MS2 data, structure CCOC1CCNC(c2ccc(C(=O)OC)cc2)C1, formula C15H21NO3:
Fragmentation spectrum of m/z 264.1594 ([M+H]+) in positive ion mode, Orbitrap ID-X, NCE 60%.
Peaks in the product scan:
45.0333(100) <C2H5O+>
55.0539(25) <C4H7+>
58.0648(30) <C3H8N+>
73.0644(51) <C4H9O+>
91.0538(37) <C7H7+>
105.0695(65) <C8H9+>
117.0695(47) <C9H9+>
121.0644(38) <C8H9O+>
129.0695(49) <C10H9+>
130.0773(45) <C10H10+>
149.0593(47) <C9H9O2+>
157.0643(31) <C11H9O+>
